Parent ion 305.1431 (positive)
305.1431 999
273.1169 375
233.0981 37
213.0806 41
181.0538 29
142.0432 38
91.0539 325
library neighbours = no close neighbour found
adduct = [M+H]+
neutral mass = 304.1358
candidate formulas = C9H19F3N4O4 (-0.1 ppm), C15H20N4OS (+0.1 ppm), C13H22FN2O3P (+2.0 ppm), C9H23Cl2FN6 (+4.3 ppm), C14H24O5S (+4.5 ppm); 15 CHNOPSFCl formulas within 5 ppm
formula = C15H20N4OS
rdbe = 8
name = 1-benzyl-4-[3-(methoxymethyl)-1,2,4-thiadiazol-5-yl]piperazine
smiles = COCc1nsc(N2CCN(Cc3ccccc3)CC2)n1
instrument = Orbitrap ID-X
collision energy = NCE 20%
